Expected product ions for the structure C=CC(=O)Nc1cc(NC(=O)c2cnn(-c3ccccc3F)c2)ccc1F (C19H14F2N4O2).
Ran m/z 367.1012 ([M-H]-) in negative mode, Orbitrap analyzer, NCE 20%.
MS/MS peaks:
intense (30-100%): 161.0518; 347.0938; 367.0998
moderate (5-30%): 50.0032; 141.0457; 185.0350
